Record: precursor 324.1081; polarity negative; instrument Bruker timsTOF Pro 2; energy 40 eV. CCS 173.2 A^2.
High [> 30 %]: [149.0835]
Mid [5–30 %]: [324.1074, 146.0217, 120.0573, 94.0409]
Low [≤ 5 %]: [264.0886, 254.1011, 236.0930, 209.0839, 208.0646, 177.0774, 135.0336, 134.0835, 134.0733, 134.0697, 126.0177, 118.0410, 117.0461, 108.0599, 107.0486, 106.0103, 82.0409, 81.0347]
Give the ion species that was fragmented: [M-H]-
What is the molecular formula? C14H14F3N5O
Which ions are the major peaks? 149.0835 C7H9N4-, 146.0217 C6H3F3N-, 94.0409 C4H4N3-
Molecular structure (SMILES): O=C(c1ncccc1C(F)(F)F)N1CCCC(c2nnc[nH]2)C1
Best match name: 2-[3-(4H-1,2,4-triazol-3-yl)piperidine-1-carbonyl]-3-(trifluoromethyl)pyridine
